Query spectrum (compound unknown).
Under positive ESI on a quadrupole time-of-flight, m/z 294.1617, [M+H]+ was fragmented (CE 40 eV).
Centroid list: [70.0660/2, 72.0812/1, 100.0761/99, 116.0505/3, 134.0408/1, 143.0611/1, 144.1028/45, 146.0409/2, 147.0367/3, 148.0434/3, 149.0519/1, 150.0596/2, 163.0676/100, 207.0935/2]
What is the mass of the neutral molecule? 293.1540. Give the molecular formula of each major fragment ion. 163.0676 C9H8FN2+, 144.1028 C7H14NO2+, 100.0761 C5H10NO+. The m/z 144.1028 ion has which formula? C7H14NO2+. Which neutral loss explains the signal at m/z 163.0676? C6H13NO2. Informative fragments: 100.0761 = methylene-morpholinium. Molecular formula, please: C15H20FN3O2. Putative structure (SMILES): CN(CC(O)CN1CCOCC1)c1ccc(C#N)cc1F. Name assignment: 3-fluoro-4-{[2-hydroxy-3-(morpholin-4-yl)propyl](methyl)amino}benzonitrile.
